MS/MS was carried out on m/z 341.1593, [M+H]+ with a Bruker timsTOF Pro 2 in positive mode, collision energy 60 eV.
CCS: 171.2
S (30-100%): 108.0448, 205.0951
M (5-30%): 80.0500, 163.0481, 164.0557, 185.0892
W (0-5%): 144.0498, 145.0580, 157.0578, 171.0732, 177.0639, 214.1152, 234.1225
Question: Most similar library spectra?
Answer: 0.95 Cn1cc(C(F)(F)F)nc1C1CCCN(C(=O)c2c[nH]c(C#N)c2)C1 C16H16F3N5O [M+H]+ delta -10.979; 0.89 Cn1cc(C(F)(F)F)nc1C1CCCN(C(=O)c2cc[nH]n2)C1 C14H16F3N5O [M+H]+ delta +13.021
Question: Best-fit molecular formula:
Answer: C16H19F3N4O
Question: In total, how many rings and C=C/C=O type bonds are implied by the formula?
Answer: 8
Question: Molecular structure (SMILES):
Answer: Cc1[nH]ccc1C(=O)N1CCCC(c2nc(C(F)(F)F)cn2C)C1
Question: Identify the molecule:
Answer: 1-(2-methyl-1H-pyrrole-3-carbonyl)-3-[1-methyl-4-(trifluoromethyl)-1H-imidazol-2-yl]piperidine
